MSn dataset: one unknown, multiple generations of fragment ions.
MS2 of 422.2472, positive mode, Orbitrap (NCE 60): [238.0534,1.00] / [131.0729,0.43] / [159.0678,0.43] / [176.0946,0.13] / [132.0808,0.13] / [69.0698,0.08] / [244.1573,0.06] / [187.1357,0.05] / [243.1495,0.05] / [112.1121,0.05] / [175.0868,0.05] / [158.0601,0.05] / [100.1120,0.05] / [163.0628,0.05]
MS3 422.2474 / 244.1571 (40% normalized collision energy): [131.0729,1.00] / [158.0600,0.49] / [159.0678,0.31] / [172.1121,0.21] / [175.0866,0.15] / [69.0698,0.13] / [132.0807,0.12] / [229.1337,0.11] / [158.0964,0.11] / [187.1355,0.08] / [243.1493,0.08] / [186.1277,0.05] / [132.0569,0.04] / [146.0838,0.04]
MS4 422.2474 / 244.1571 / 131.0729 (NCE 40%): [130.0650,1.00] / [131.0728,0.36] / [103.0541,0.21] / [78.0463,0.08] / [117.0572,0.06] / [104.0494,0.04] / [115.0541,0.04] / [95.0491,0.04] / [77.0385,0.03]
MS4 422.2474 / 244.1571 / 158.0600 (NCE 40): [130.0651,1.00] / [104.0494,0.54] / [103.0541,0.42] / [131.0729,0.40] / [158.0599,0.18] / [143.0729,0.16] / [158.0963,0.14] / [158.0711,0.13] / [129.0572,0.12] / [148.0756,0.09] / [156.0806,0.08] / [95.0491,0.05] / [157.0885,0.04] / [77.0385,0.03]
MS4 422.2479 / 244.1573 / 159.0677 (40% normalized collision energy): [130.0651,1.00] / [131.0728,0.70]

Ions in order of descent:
C22H36N3O3S+, minus C7H16NO2S gives C15H20N2O+, minus C6H11NO gives C9H9N+
C22H36N3O3S+, minus C7H16NO2S gives C15H20N2O+, minus C5H12N gives C10H8NO+
C22H36N3O3S+, minus C7H16NO2S gives C15H20N2O+, minus C5H11N gives C10H9NO+
- Name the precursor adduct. [M+H]+
- Which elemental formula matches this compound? C22H35N3O3S
- Top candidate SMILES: CC1CCN(C(CNC(=O)c2ccc3c(c2)CCCN3S(C)(=O)=O)C(C)C)CC1
